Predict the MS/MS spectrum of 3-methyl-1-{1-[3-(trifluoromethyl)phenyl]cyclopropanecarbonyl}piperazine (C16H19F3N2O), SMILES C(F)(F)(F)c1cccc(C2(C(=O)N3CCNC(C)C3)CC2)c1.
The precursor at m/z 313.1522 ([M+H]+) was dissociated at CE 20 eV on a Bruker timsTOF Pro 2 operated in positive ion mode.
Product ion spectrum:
strong (>30%): 313.153 213.053 185.058
medium (5-30%): 256.095
weak (<5%): 296.127 285.159 270.111 165.052
